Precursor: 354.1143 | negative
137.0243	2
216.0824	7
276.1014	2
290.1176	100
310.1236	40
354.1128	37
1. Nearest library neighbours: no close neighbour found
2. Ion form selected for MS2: [M-H]-
3. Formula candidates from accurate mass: C10H16F3N7O4 (0.0 ppm), C20H18FNO4 (-1.2 ppm), C14H26ClNO5S (-1.3 ppm), C15H19ClFN5O2 (+1.3 ppm), C9H20F3N3O8 (+3.7 ppm); 42 CHNOPSFCl formulas within 5 ppm
4. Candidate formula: C20H18FNO4
5. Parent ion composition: C20H17FNO4-
6. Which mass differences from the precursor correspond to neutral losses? CO2 (carbon dioxide) to 310.1236
7. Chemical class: Biphenyls and derivatives
8. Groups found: carboxylic acid; amide; methoxy; benzene ring; aryl fluoride
9. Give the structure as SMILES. COc1cccc(-c2ccc(NC(=O)C3=C(C(=O)O)CCC3)c(F)c2)c1
10. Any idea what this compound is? Vidofludimus
11. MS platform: Orbitrap ID-X
12. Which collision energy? 20% (normalized)
